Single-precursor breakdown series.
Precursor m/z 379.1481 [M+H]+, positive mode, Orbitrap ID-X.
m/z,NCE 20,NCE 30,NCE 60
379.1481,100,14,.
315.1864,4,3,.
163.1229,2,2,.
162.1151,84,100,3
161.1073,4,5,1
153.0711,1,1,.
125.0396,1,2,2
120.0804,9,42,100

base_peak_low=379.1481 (C19H24FN2O3S+); base_peak_high=120.0804 (C8H10N+)
{"formula": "C19H23FN2O3S", "smiles": "O=S(=O)(CCCOc1ccc(F)cc1)N1CCN(c2ccccc2)CC1"}
